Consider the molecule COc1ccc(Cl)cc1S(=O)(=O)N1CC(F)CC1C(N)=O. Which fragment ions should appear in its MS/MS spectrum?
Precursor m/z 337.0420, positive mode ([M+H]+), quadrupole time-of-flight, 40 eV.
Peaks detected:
74.016[0.02] 77.040[0.50] 88.056[0.10] 93.034[0.06] 94.041[0.04] 105.034[0.04] 111.000[1.00] 113.016[0.81] 115.067[0.03] 125.987[0.05] 129.011[0.12] 139.006[0.10] 141.011[0.21] 157.006[0.42] 167.032[0.02] 204.973[0.50] 292.021[0.02]
